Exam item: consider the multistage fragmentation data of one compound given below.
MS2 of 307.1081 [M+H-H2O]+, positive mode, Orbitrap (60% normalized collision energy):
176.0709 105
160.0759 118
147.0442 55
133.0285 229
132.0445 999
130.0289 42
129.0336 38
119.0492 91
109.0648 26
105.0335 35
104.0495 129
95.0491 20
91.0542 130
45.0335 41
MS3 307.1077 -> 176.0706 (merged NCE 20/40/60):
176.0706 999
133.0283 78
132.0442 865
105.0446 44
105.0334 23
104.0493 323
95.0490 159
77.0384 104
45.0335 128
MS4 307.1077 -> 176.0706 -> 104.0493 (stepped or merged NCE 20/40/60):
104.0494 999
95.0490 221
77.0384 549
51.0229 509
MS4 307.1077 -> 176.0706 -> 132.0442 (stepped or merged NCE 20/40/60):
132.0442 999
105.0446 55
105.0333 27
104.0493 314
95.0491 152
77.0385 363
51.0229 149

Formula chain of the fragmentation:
C18H15N2O3+ -(C8H5NO)-> C10H10NO2+ -(C3H4O2)-> C7H6N+
C18H15N2O3+ -(C8H5NO)-> C10H10NO2+ -(C2H4O)-> C8H6NO+
Question: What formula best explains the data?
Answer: C18H16N2O4
Question: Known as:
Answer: 2,2'-ethane-1,2-diylbis(3-hydroxy-2,3-dihydro-1H-isoindol-1-one)
Question: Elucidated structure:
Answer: O=C1c2ccccc2C(O)N1CCN1C(=O)c2ccccc2C1O
